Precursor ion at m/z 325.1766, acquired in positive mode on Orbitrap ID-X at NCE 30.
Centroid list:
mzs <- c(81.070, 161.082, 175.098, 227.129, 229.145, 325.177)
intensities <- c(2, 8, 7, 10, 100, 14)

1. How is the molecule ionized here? [M+H]+
2. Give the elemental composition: C17H20N6O
3. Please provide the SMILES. Cc1cc(N2CCCC(COc3ncccn3)C2)n2nccc2n1
